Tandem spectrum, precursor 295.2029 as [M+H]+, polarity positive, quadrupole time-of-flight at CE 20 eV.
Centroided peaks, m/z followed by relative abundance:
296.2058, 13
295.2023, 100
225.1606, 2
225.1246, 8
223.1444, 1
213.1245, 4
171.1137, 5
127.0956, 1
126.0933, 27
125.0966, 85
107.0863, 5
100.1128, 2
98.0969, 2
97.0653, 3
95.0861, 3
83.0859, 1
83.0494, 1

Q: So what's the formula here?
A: C16H26N2O3
Q: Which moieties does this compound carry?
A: amide, pyrrolidine
Q: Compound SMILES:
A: CCC1CCCN1C(=O)C(=O)NC1C2CCOC2C1(C)C
